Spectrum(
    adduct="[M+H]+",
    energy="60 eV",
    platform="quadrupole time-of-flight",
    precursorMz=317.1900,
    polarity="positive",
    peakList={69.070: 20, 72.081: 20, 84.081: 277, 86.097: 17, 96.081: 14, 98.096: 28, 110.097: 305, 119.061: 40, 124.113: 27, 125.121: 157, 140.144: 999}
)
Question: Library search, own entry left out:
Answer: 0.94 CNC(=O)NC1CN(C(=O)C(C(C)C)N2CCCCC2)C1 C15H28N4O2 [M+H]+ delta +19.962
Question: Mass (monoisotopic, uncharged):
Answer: 316.1821
Question: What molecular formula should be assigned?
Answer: C15H28N2O3S
Question: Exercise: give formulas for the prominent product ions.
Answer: 140.144 C9H18N+, 125.121 C8H15N+, 119.061 C7H7N2+, 110.097 C7H12N+, 84.081 C5H10N+
Question: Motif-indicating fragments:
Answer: 84.081 = tetrahydropyridinium (piperidine type)
Question: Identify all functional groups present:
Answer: amide; sulfone; tertiary amine; piperidine
Question: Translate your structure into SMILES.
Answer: CC(C)C(C(=O)NC1CCCS(=O)(=O)C1)N1CCCCC1
